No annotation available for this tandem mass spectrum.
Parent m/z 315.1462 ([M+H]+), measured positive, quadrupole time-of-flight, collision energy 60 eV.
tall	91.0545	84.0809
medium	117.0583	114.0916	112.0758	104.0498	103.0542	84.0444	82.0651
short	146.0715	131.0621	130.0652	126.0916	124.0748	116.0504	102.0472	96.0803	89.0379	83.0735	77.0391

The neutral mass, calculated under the [M+H]+ assumption, is 315.1462 - 1.0073 = 314.1389 Da.
Searched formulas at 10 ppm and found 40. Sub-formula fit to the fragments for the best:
C13H19FN4O4 -0.3 ppm, 100%
C9H18N10OS +1.1 ppm, 100%
C16H18N4O3 +3.3 ppm, 100%
C14H15FN8 -4.6 ppm, 100%
Explained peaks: C16H18N4O3 ties C14H15FN8. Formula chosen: C16H18N4O3 (+3.3 ppm, RDBE 10).
So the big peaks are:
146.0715 C8H8N3+, loss of C8H11NO3
114.0916 C6H12NO+, loss of C10H7N3O2
112.0758 C6H10NO+, loss of C10H9N3O2
104.0498 C7H6N+, loss of C9H13N3O3
84.0809 C5H10N+, loss of C11H9N3O3; tetrahydropyridinium (piperidine type)
84.0444 C4H6NO+, loss of C12H13N3O2
82.0651 C5H8N+, loss of C11H11N3O3
Structural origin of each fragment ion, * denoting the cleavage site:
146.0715 *n1cc(-c2ccccc2)nn1
84.0809 *C1CCCCN1*
82.0651 *C1CCCCN1*
ID: O=C(O)C1CCCCN1C(=O)Cn1cc(-c2ccccc2)nn1  FORMULA: C16H18N4O3
